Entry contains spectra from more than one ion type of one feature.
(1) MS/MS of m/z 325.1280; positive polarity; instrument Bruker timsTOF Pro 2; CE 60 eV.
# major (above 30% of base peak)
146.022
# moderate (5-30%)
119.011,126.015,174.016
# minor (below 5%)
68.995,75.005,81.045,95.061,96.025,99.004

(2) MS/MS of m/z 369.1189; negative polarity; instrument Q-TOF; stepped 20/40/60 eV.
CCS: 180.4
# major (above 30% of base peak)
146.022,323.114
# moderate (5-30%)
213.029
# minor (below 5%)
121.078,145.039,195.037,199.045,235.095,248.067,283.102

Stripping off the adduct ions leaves 324.1207 from 325.1280 as [M+H]+; 324.1207 from 369.1189 as [M+HCOO]-.
Q: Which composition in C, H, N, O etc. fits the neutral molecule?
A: C15H15F3N4O
Q: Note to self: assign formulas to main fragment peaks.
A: from the [M+HCOO]- precursor, 323.114 C15H14F3N4O-; 213.029 C9H4F3N2O-; 146.022 C6H3F3N-
Q: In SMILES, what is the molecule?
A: O=C(c1cnccc1C(F)(F)F)N1CCC(c2ccn[nH]2)CC1
